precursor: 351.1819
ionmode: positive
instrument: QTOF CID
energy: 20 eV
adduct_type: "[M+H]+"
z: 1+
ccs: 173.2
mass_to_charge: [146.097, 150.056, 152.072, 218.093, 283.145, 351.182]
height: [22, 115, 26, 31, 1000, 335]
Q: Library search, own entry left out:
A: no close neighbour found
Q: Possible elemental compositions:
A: C20H22N4O2 (+1.0 ppm), C10H20F2N10O2 (+2.1 ppm), C9H25ClF2N8O2 (-3.1 ppm), C16H28ClFN2O3 (-7.5 ppm), C14H26F4O5 (+8.5 ppm); 47 CHNOPSFCl formulas within 10 ppm
Q: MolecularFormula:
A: C20H22N4O2
Q: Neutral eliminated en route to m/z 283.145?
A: C3H4N2
Q: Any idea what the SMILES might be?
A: c1(CN2c3ccccc3CC2C)occc1C(=O)NCCn1ccnc1
